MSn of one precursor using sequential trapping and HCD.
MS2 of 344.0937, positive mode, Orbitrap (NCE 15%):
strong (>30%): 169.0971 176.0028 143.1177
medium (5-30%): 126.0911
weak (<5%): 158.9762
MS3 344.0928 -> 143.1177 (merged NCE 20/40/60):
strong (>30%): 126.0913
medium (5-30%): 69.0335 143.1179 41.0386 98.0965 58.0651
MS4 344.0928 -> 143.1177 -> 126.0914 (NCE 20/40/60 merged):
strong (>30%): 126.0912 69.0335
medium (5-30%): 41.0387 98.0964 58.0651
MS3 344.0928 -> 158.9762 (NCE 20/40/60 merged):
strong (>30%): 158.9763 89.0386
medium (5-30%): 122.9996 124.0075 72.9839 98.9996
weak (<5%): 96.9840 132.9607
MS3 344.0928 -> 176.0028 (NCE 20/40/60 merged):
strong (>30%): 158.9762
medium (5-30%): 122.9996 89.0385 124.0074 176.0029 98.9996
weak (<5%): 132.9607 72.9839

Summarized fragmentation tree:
C15H20Cl2N3O2+ -(C8H5Cl2NO)-> C7H15N2O+ -(H3N)-> C7H12NO+
C15H20Cl2N3O2+ -(C8H15N3O2)-> C7H5Cl2+
C15H20Cl2N3O2+ -(C8H12N2O2)-> C7H8Cl2N+
Q: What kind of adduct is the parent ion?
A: [M+H]+
Q: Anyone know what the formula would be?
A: C15H19Cl2N3O2
Q: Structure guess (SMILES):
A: CC(CN1CCCC1=O)NC(=O)NCc1cccc(Cl)c1Cl
Q: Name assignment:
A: 1-[(2,3-dichlorophenyl)methyl]-3-[1-(2-oxopyrrolidin-1-yl)propan-2-yl]urea
